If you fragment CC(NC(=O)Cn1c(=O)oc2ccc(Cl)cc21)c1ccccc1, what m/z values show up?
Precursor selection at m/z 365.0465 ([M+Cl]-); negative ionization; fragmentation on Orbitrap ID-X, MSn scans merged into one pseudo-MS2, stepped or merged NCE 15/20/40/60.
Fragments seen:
82.0297 99
126.0673 22
137.0720 14
154.0061 100
182.0010 48
329.0701 75
